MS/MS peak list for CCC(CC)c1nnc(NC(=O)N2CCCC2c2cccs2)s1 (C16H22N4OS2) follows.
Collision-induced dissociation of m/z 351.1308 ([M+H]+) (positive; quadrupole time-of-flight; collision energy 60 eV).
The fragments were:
dominant [above 30% of base peak]: 97.011,103.055,128.028,137.042,154.007
intermediate [5-30%]: 104.062,135.027,198.070
